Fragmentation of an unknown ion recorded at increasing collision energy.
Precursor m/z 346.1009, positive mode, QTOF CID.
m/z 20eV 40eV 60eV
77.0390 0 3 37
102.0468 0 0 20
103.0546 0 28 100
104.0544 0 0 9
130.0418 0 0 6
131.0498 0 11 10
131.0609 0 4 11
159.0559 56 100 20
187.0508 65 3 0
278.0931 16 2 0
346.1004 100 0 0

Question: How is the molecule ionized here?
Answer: [M+H]+
Question: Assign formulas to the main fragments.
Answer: 131.0609 C8H7N2+; 77.0390 C6H5+
Question: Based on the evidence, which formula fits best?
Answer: C17H13F2N3O3
Question: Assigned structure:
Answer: O=C(Cc1n[nH]c(=O)c2ccccc12)Nc1ccccc1OC(F)F
